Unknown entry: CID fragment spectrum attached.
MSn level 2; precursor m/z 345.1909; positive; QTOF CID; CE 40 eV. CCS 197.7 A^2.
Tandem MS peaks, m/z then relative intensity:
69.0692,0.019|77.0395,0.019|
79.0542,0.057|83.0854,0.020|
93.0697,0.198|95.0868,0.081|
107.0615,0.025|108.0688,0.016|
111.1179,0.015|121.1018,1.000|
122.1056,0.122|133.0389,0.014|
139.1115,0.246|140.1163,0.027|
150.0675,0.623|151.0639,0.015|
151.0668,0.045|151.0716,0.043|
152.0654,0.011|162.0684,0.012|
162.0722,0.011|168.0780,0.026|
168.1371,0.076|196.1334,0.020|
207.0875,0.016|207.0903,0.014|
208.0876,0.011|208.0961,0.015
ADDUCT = [M+H]+
FORMULA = C18H24N4O3
NAME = 3-cyclohexyl-N-{[(2-oxo-2,3-dihydro-1H-1,3-benzodiazol-5-yl)carbamoyl]methyl}propanamide
SMILES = O=C(CCC1CCCCC1)NCC(=O)Nc1ccc2[nH]c(=O)[nH]c2c1
